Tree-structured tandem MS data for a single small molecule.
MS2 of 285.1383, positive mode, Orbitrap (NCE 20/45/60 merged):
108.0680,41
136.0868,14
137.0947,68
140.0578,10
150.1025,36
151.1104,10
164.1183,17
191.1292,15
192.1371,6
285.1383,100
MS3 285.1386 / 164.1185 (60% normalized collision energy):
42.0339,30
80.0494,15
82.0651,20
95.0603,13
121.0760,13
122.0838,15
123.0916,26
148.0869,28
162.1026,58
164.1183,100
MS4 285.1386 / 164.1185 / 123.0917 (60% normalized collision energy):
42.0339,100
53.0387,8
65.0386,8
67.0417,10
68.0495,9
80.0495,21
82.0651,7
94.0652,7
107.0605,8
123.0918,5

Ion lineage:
C12H21N4O2S+, minus C3H7NO2S gives C9H14N3+, minus C2H3N gives C7H11N2+
Adduct: [M+H]+
Formula: C12H20N4O2S
Smiles: CCS(=O)(=O)N1CCN(c2cc(C)nc(C)n2)CC1
